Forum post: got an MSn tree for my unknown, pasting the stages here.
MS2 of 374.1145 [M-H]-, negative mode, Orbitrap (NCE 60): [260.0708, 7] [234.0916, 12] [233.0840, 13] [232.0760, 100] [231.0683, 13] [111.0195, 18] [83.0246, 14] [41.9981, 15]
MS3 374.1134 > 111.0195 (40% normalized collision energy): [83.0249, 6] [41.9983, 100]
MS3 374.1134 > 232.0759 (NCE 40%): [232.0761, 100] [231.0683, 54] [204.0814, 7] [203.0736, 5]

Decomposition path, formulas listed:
C21H16N3O4- -(C17H13NO2)-> C4H3N2O2-
C21H16N3O4- -(C5H6N2O3)-> C16H10NO-
Q: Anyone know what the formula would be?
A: C21H17N3O4
Q: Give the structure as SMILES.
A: O=C1NCC(=O)N2C1Cc1c([nH]c3ccccc13)C2c1ccc2c(c1)OCO2
Q: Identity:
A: Nortadalafil
